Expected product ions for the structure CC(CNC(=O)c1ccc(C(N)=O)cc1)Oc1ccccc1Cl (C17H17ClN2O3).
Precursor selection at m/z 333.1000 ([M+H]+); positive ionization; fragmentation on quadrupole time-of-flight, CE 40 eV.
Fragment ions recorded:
148.0397 100
103.0180 16
120.0446 12
205.0971 2
